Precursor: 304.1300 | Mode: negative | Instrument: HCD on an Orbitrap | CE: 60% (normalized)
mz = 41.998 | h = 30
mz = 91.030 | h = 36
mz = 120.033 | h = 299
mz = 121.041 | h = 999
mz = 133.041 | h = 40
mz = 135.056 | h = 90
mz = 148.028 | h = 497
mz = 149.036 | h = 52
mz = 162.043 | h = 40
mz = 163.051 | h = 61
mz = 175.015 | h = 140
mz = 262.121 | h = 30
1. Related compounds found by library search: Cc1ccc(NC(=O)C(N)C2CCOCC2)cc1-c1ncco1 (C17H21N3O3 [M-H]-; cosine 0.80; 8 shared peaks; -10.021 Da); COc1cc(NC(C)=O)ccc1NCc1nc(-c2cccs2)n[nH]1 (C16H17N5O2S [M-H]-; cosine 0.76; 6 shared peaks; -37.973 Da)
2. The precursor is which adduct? [M-H]-
3. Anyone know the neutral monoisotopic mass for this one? 305.1376
4. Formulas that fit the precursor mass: C15H19N3O4 (-0.9 ppm), C7H21ClFN7O3 (-1.9 ppm), C16H20FN3S (+3.5 ppm); 14 CHNOPSFCl formulas within 5 ppm
5. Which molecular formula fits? C15H19N3O4
6. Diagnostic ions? 41.998 = cyanate
7. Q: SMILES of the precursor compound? NC(C(=O)Nc1ccc2c(c1)OCC(=O)N2)C1CCOCC1
